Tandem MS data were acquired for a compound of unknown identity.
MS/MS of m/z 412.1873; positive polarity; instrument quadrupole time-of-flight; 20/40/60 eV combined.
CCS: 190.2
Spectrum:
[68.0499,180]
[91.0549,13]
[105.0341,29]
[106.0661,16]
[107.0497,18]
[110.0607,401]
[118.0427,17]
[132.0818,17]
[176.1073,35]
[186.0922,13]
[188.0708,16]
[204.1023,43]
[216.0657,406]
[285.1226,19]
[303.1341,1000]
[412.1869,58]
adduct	[M+H]+
neutral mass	411.1794
formula	C22H25N3O5
groups	amide; imide; benzene ring; pyrrolidine
smiles	Cc1noc(C)c1COC1CCN(C(=O)c2ccc(CN3C(=O)CCC3=O)cc2)C1
name	1-[(4-{3-[(3,5-dimethyl-1,2-oxazol-4-yl)methoxy]pyrrolidine-1-carbonyl}phenyl)methyl]pyrrolidine-2,5-dione
